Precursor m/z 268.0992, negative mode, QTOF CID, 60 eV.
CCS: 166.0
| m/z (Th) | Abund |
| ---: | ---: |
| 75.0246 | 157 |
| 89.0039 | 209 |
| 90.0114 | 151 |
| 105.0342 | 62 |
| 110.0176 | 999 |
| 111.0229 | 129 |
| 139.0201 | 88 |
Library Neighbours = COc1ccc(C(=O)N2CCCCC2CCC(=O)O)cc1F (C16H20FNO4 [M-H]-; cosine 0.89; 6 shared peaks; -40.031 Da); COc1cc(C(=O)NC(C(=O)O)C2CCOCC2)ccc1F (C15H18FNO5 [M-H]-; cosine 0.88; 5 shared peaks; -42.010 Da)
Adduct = [M-H]-
Candidate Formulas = C13H16FNO4 (+0.5 ppm), C7H17FN5O3P (+4.4 ppm), C8H19N3O5S (+7.2 ppm); 21 CHNOPSFCl formulas within 10 ppm
Formula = C13H16FNO4
Fragments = 139.0201 C7H4FO2-, 110.0176 C6H3FO-, 105.0342 C7H5O-, 90.0114 C6H2O-, 75.0246 C6H3-
Groups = carboxylic acid; amide; methoxy; benzene ring; aryl fluoride
Smiles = COc1ccc(C(=O)NC(C(=O)O)C(C)C)cc1F
